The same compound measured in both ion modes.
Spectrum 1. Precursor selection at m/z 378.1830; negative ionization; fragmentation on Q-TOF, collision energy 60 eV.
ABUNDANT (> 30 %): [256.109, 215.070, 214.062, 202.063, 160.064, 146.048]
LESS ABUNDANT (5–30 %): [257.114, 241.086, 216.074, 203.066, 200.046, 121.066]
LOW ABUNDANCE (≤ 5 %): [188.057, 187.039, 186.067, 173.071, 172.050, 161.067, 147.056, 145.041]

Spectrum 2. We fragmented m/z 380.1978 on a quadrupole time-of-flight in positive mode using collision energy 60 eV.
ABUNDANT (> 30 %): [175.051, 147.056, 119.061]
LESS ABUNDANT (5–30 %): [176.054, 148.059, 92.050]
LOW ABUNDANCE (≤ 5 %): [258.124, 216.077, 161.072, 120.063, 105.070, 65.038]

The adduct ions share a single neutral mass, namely 379.1903 from 378.1830 as [M-H]-; 379.1905 from 380.1978 as [M+H]+.
Write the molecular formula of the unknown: C22H25N3O3
Which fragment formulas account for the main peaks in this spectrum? from the [M+H]+ precursor, 216.077 C11H10N3O2+, 175.051 C9H7N2O2+, 147.056 C8H7N2O+, 119.061 C7H7N2+, 92.050 C6H6N+
SMILES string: Cc1cccc(C)c1OC1CCN(C(=O)c2ccc3c(c2)[nH]c(=O)n3C)CC1
